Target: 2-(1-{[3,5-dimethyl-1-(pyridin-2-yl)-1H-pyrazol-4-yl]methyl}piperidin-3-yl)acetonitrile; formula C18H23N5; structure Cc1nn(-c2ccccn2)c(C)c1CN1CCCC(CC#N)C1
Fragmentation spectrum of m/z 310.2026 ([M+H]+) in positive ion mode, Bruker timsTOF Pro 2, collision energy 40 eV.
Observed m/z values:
78.0345|0.03 C5H4N+; 137.1078|0.05 C8H13N2+; 145.0769|0.09 C9H9N2+; 159.0922|0.13 C10H11N2+; 168.0689|0.02 C11H8N2+; 169.0770|0.15 C11H9N2+; 171.0803|0.04 C10H9N3+; 174.1032|0.02 C10H12N3+; 186.1031|1.00 C11H12N3+
CCS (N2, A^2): 170.0
